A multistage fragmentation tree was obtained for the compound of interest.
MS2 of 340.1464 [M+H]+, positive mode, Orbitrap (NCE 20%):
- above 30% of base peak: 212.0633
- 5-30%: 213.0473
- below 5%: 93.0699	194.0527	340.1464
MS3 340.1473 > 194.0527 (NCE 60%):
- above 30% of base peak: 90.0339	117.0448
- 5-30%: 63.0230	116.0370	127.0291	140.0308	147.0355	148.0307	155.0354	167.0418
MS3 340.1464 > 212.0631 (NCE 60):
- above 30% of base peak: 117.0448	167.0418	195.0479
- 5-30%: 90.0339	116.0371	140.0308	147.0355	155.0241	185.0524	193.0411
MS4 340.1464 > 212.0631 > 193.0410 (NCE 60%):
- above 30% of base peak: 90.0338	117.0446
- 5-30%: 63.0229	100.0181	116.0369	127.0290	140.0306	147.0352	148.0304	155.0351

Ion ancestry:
C16H20F2N3O3+ -(C7H14O3)-> C9H6F2N3+
C16H20F2N3O3+ -(C7H12O2)-> C9H8F2N3O+
Question: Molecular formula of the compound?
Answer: C16H19F2N3O3
Question: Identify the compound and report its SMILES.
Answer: O=C(NC1(CCO)CCOCC1)c1cccc2[nH]c(C(F)F)nc12
